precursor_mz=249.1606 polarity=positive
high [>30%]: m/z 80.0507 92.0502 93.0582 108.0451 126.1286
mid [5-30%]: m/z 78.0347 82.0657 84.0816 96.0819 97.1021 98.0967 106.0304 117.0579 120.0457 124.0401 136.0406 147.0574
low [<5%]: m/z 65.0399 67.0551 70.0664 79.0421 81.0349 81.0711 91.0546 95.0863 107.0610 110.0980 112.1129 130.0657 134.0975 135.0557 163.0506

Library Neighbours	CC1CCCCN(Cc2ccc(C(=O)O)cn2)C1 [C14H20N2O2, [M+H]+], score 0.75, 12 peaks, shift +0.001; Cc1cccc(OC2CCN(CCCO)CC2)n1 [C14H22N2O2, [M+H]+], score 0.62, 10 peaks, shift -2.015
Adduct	[M+H]+
Formula	C14H20N2O2
Rdbe	6
Smiles	CC1CC(C)(C)CN1Cc1ncccc1C(=O)O
Instrument	Bruker timsTOF Pro 2
Collision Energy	60 eV
Ccs	155.5
